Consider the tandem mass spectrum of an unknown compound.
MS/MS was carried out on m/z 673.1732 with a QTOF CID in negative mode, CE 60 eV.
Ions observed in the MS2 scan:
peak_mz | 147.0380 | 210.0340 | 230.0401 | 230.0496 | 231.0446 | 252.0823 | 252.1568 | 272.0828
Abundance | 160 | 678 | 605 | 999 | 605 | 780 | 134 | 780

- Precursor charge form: [2M-H]-
- Anyone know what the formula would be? C12H17F2N3O4S
- Substructures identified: carboxylic acid, sulfonamide, piperidine, imidazole
- Can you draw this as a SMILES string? CC(C)n1cnc(S(=O)(=O)N2CCC(F)(F)C(C(=O)O)C2)c1
